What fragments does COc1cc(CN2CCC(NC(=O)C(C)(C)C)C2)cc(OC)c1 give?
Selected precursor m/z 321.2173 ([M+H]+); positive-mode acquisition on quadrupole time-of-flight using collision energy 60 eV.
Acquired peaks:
65.0391 91
77.0386 726
78.0460 294
79.0537 109
80.0616 41
91.0543 999
93.0335 34
93.0697 42
95.0495 26
105.0337 25
106.0411 95
107.0488 44
108.0573 206
121.0284 45
121.0651 503
123.0804 33
135.0446 21
136.0524 127
151.0759 792
